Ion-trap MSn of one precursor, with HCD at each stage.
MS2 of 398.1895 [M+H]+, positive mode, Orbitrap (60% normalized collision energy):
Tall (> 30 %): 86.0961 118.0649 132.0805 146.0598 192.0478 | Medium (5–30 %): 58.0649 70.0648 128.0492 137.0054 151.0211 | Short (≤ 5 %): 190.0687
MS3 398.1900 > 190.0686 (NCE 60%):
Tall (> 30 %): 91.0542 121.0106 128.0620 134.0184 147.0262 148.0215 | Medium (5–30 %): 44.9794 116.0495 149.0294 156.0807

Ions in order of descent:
C22H28N3O2S+ -(C11H16N2O2)-> C11H12NS+
1. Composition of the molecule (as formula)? C22H27N3O2S
2. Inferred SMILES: c1ccc2c(c1)N(C(=O)CSc1ccccc1C(=O)NCC(C)NCC)CC2
